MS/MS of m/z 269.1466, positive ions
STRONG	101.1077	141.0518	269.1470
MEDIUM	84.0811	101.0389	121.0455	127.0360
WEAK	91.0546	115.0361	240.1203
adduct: [M+H]+
formula: C14H18F2N2O
rdbe: 6
smiles: NCC1CCN(C(=O)CCc2cccc(F)c2F)C1
instrument: Bruker timsTOF Pro 2
collision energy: 20/40/60 eV combined
ccs: 154.5
